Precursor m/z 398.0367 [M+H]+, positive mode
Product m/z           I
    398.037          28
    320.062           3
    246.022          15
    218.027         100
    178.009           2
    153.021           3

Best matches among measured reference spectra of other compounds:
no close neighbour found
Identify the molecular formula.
C19H12ClN3O3S
Canonical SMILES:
Clc1ccccc1-c1noc(Cc2nc(-c3ccc4c(c3)OCO4)cs2)n1
Which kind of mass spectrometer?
Orbitrap ID-X
Which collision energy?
NCE 20
